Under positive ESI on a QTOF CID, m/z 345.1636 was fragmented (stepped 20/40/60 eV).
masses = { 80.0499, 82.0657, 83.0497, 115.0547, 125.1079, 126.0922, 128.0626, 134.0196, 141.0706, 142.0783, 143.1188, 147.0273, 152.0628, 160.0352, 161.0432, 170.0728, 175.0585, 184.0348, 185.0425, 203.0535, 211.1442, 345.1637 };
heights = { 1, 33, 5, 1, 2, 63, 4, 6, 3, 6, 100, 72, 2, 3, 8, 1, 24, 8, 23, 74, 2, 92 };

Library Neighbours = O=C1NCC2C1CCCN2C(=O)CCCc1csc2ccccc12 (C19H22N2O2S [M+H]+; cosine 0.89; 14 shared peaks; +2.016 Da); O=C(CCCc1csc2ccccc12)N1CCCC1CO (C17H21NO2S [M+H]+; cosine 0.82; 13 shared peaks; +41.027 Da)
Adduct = [M+H]+
Formula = C19H24N2O2S
Fragments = 203.0535 C12H11OS+; 185.0425 C12H9S+; 175.0585 C11H11S+; 161.0432 C10H9S+; 147.0273 C9H7S+; 143.1188 C7H15N2O+; 126.0922 C7H12NO+; 82.0657 C5H8N+
Groups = amide, benzene ring, piperidine, thiophene
Smiles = NC(=O)CC1CCN(C(=O)CCCc2csc3ccccc23)CC1
Name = 2-{1-[4-(1-benzothiophen-3-yl)butanoyl]piperidin-4-yl}acetamide
